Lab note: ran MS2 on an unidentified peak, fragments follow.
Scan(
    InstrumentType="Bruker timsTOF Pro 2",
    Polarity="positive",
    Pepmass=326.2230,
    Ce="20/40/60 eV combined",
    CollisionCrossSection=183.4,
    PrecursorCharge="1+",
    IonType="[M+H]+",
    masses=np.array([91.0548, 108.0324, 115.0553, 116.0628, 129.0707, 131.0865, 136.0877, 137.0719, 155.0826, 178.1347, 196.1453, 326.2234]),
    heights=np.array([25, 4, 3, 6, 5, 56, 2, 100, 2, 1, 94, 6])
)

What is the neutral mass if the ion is [M+H]+? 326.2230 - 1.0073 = 325.2157 Da.
The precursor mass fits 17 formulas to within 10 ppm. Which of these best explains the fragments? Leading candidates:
C20H27N3O +1.0 ppm, 99%
C17H28FN3O2 -2.6 ppm, 97%
C17H31N3OS -9.4 ppm, 97%
Selected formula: C20H27N3O (error +1.0 ppm, RDBE 9).
Here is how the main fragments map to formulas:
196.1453 C10H18N3O+, loss of C10H10
137.0719 C7H9N2O+, loss of C13H19N
131.0865 C10H11+, loss of C10H17N3O
129.0707 C10H9+, loss of C10H19N3O
116.0628 C9H8+, loss of C11H20N3O
108.0324 C5H4N2O+, loss of C15H24N
91.0548 C7H7+, loss of C13H21N3O; benzyl/tropylium
Proposed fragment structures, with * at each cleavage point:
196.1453 *N(CCC)C(=O)c1cc(CCC)n[nH]1
137.0719 *C(=O)c1cc(CCC)n[nH]1
131.0865 *C1CCc2ccccc2C1
129.0707 *C1CCc2ccccc2C1
Correct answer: CCCc1cc(C(=O)N(CCC)C2CCc3ccccc3C2)[nH]n1 with formula C20H27N3O
